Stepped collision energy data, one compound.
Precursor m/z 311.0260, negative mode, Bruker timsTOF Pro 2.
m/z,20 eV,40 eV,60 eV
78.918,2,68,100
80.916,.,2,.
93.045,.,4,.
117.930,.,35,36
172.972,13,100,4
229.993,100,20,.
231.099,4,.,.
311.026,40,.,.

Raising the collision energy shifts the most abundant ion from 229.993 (C7H9BrN3O-) to 78.918 (Br-).
- How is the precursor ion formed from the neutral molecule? [M-H]-
- Deduce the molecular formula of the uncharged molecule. C10H13BrN6O
- Structure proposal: CCc1n[nH]c(C(=O)N(C)Cc2nnc[nH]2)c1Br
